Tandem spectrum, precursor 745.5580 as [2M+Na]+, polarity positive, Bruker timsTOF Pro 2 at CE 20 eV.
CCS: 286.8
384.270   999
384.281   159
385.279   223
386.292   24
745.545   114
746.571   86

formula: C20H35N5O
